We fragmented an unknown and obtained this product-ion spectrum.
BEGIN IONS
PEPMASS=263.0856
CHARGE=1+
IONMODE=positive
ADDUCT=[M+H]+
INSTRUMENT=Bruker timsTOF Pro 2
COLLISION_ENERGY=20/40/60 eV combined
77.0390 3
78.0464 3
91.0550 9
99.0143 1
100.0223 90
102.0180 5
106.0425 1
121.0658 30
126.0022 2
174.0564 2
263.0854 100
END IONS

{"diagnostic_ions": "91.0550 = benzyl/tropylium, 77.0390 = phenyl", "formula": "C13H14N2O2S", "groups": "amide, methoxy, benzene ring, thiazole", "smiles": "COc1cccc(CNC(=O)c2cnc(C)s2)c1", "name": "N-[(3-methoxyphenyl)methyl]-2-methyl-1,3-thiazole-5-carboxamide"}
